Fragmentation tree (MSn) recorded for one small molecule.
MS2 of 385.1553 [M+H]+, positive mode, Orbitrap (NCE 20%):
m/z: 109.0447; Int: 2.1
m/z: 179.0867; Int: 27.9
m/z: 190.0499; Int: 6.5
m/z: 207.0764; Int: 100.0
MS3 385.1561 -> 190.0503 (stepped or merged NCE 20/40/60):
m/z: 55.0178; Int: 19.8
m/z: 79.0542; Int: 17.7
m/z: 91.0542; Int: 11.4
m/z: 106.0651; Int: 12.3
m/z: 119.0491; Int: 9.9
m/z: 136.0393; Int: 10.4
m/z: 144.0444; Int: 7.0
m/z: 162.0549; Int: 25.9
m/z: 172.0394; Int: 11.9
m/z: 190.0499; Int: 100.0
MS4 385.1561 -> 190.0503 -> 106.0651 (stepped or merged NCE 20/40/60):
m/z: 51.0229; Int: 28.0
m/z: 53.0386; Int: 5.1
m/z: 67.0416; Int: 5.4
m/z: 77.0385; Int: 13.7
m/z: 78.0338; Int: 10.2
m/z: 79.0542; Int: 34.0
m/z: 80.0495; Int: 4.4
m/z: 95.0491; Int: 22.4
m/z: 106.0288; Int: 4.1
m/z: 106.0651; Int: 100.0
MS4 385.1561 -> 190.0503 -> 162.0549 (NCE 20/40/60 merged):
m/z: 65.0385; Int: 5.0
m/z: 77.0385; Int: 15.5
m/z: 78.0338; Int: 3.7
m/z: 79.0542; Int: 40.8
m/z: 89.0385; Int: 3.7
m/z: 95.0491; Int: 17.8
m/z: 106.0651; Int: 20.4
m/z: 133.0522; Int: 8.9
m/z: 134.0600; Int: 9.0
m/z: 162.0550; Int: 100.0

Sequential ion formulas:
C21H22FN2O4+ -(C11H14FNO)-> C10H8NO3+ -(C3O3)-> C7H8N+
C21H22FN2O4+ -(C11H14FNO)-> C10H8NO3+ -(CO)-> C9H8NO2+
FORMULA	C21H21FN2O4
SMILES	CC1Oc2c(cccc2C(=O)NC2(c3ccc(F)cc3)CCOCC2)NC1=O
